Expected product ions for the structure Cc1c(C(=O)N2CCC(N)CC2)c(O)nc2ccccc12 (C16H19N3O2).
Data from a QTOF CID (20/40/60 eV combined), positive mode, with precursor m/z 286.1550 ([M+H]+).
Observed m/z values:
186.0562=100 "C11H8NO2+"
130.0662=43 "C9H8N+"
286.1559=37 "C16H20N3O2+"
103.0549=10
269.1300=10 "C16H17N2O2+"
203.0825=4 "C11H11N2O2+"
115.0550=3
77.0397=3 "C6H5+"
84.0815=2 "C5H10N+"
CCS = 166.1
